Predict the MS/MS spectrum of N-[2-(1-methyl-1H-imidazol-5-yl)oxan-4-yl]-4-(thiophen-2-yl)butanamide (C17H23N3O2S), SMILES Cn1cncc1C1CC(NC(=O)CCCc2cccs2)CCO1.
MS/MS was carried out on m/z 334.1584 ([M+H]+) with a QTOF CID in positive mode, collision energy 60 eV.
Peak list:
Tall at m/z 83.050 [C5H7O+] 83.061 [C4H7N2+] 95.062 97.011 [C5H5S+] 108.081 [C7H10N+] 109.077 [C6H9N2+] 111.056 [C5H7N2O+] 135.092 [C8H11N2+].
Medium at m/z 77.039 91.055 93.058 [C6H7N+] 94.066 [C6H8N+] 106.066 [C7H8N+] 111.027 [C6H7S+] 121.077 [C7H9N2+] 135.027 [C8H7S+].
CCS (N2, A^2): 183.1
